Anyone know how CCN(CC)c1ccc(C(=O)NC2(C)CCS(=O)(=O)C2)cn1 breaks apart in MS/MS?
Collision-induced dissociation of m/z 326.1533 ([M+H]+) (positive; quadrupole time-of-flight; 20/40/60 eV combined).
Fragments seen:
strong (>30%): 326.154 [C15H24N3O3S+]
medium (5-30%): 234.160 [C13H20N3O+] 194.129 [C10H16N3O+] 177.103 [C10H13N2O+] 166.098 [C8H12N3O+] 150.070 149.072 [C8H9N2O+] 138.067 121.040 [C6H5N2O+] 93.045 [C5H5N2+]
weak (<5%): 298.122 [C13H20N3O3S+] 164.084 151.124 [C9H15N2+] 123.092 [C7H11N2+] 95.061 [C5H7N2+] 78.034 [C5H4N+]
Ion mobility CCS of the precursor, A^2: 182.0
